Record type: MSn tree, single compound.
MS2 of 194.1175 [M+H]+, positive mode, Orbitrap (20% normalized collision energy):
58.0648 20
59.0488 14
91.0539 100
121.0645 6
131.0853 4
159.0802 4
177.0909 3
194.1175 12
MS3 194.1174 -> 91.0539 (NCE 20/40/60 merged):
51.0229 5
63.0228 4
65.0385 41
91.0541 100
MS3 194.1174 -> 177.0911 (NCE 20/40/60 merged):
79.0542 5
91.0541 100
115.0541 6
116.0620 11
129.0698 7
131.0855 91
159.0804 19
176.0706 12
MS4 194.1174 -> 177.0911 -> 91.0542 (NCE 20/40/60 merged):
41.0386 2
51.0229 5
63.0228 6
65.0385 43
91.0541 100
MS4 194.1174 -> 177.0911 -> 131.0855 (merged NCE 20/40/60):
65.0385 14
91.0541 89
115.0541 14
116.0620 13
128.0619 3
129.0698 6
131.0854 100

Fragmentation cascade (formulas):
C11H16NO2+ -(C4H9NO2)-> C7H7+
C11H16NO2+ -(H3N)-> C11H13O2+ -(C4H6O2)-> C7H7+
C11H16NO2+ -(H3N)-> C11H13O2+ -(CH2O2)-> C10H11+
Q: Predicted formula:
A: C11H15NO2
Q: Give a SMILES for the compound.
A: CC(C)(C(=O)O)C(N)c1ccccc1
